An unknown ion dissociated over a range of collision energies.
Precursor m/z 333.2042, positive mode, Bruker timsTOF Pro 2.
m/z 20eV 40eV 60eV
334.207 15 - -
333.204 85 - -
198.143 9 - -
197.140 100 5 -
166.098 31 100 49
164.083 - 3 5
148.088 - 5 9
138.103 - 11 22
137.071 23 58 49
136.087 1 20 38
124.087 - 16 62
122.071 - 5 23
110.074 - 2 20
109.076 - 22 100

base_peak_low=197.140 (C9H17N4O+); base_peak_high=109.076 (C6H9N2+)
ADDUCT: [M+H]+
FRAGMENTS: 197.140 C9H17N4O+; 166.098 C8H12N3O+; 138.103 C7H12N3+; 137.071 C7H9N2O+; 136.087 C7H10N3+; 124.087 C6H10N3+; 122.071 C6H8N3+; 109.076 C6H9N2+
FORMULA: C16H24N6O2
SMILES: Cc1cc(CC(=O)N(C)CC2OCCC2c2nc(C)n[nH]2)n(C)n1
